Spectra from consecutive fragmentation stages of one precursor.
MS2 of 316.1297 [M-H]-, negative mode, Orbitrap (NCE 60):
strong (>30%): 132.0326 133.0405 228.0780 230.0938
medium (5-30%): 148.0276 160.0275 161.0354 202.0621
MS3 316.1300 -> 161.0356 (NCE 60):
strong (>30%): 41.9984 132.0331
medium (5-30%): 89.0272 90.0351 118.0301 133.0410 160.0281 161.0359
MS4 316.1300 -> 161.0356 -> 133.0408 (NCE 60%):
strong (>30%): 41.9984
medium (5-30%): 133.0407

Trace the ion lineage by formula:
C16H18N3O4- -(C8H13NO2)-> C8H5N2O2- -(CO)-> C7H5N2O-
1. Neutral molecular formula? C16H19N3O4
2. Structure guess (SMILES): O=c1[nH]c2cc(C(=O)N3CCCC3C(C)(C)O)ccc2[nH]c1=O
